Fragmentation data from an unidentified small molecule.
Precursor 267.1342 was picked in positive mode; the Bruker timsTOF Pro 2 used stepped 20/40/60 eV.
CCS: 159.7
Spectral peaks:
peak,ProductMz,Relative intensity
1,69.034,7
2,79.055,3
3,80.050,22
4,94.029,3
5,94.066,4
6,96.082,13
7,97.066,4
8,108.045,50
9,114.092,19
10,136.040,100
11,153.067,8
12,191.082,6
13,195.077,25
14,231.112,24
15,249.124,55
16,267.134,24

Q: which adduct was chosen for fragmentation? [M+H]+
Neutral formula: C13H18N2O4
Structure, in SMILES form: CC1(CO)CC(O)CN1C(=O)c1ncoc1C1CC1
